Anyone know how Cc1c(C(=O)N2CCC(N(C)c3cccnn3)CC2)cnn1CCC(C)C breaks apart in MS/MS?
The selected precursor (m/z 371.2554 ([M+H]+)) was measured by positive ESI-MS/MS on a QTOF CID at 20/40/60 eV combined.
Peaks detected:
109.040=58.7
179.119=100.0
219.125=6.4
371.256=26.3
CCS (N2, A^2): 199.5
